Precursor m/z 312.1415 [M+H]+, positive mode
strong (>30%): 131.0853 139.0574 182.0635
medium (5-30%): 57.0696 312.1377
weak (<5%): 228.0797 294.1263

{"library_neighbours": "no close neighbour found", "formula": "C19H21NOS", "fragments": "182.0635 C9H12NOS+, 139.0574 C8H11S+, 131.0853 C10H11+, 57.0696 C4H9+", "smiles": "O=C(NC1CCCc2ccccc21)c1csc2c1CCCC2", "instrument": "Orbitrap ID-X", "collision_energy": "NCE 30%"}
